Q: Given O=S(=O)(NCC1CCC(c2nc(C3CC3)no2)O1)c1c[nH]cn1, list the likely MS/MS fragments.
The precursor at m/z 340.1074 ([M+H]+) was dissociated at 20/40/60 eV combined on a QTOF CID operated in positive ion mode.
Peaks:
BIG PEAKS (> 30 %): 130.9918 [C3H3N2O2S+]	230.0603 [C8H12N3O3S+]	340.1080 [C13H18N5O4S+] | MID-SIZE PEAKS (5–30 %): 80.0509 [C5H6N+]	99.0021	99.0689	100.0763 [C5H10NO+]	117.0126	148.0185 | SMALL PEAKS (≤ 5 %): 82.0663 [C5H8N+]	83.0503 [C5H7O+]	114.0559	114.9970 [C3H3N2OS+]	160.0184	186.0332 [C6H8N3O2S+]	193.0976 [C10H13N2O2+]	212.0494 [C8H10N3O2S+]
Collision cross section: 173.0
